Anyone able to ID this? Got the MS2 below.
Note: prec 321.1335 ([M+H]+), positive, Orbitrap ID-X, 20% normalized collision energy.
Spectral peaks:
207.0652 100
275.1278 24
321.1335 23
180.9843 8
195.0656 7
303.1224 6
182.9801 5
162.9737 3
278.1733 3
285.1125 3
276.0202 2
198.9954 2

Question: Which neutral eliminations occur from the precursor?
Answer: CH2O2 (formic acid (or H2O + CO)) to 275.1278
Question: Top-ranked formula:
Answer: C17H20O6
Question: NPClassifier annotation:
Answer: Polyketides / Cyclic polyketides
Question: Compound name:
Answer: mycophenolic acid
Question: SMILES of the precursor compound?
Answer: COc1c(C)c2c(c(O)c1CC=C(C)CCC(=O)O)C(=O)OC2
